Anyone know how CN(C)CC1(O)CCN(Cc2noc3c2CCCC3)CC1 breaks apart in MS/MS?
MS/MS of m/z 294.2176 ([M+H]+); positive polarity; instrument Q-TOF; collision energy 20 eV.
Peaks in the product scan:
MAJOR (>30%): 294.2179 / 249.1611
MODERATE (5-30%): 276.2078 / 231.1503 / 112.1131
MINOR (<5%): 153.1398 / 140.1318 / 110.0972
CCS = 170.6
